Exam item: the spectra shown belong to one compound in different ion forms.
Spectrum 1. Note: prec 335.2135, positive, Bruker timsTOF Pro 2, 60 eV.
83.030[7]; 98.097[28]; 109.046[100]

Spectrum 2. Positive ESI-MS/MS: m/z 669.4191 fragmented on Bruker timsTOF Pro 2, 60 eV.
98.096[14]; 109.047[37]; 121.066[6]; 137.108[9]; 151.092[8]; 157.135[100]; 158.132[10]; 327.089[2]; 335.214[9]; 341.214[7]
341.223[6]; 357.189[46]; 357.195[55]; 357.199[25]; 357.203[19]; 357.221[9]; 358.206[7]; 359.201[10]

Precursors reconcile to 334.2062 from 335.2135 as [M+H]+, 334.2059 from 669.4191 as [2M+H]+.
Question: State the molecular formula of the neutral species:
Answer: C19H27FN2O2
Question: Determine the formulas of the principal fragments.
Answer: from the [M+H]+ precursor, 109.046 C7H6F+; 98.097 C6H12N+
Question: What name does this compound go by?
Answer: N-({1-[4-(2-fluorophenyl)-2-methylbutanoyl]piperidin-4-yl}methyl)acetamide
Question: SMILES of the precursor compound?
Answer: CC(=O)NCC1CCN(C(=O)C(C)CCc2ccccc2F)CC1
